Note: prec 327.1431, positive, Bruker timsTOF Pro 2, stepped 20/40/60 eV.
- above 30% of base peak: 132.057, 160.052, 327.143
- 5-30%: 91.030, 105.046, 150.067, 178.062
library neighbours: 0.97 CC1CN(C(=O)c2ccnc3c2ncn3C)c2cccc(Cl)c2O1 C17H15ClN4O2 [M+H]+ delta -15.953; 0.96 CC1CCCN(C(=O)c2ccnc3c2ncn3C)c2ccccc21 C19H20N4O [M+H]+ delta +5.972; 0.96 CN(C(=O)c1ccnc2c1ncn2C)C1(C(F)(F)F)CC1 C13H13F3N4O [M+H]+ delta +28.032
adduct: [M+H]+
neutral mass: 326.1354
formula: C15H17F3N4O
groups: amide, pyridine, imidazole, trifluoromethyl
name: 1-{3-methyl-3H-imidazo[4,5-b]pyridine-7-carbonyl}-2-(trifluoromethyl)azepane
smiles: Cn1cnc2c(C(=O)N3CCCCCC3C(F)(F)F)ccnc21
